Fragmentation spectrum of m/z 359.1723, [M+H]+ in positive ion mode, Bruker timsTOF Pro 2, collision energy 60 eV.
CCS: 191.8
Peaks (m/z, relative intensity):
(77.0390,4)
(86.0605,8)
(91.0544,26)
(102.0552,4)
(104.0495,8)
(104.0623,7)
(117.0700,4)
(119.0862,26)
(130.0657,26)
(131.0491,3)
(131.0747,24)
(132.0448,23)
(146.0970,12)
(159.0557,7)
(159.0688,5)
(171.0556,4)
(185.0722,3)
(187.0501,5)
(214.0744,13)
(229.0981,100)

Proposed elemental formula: C18H22N4O4. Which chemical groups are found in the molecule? amide; phenol; alcohol; benzene ring; pyrrolidine; pyrazole. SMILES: c1cc(C(C)C)cc(-n2cc(O)c(C(=O)N3CCC(O)(C(N)=O)C3)n2)c1.
